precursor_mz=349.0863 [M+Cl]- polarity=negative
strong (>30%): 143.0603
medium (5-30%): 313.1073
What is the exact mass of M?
314.1168
Formula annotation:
C19H14N4O
Chemical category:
Quinolines and derivatives
Give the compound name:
1,3-Di-6-quinolylurea
Structure, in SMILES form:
O=C(Nc1ccc2ncccc2c1)Nc1ccc2ncccc2c1
Which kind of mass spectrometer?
Orbitrap ID-X
Which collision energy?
20% (normalized)
